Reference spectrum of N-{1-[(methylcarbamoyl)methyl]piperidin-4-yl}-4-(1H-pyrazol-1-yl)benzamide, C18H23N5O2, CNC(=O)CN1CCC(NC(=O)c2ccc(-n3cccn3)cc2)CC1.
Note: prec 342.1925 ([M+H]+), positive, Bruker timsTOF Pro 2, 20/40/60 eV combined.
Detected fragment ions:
big peaks (> 30 %): 171.056	342.193. mid-size peaks (5–30 %): 143.061	116.050	283.155	96.081	155.119	240.114	142.053. small peaks (≤ 5 %): 89.039	115.055	101.071.
CCS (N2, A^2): 189.9
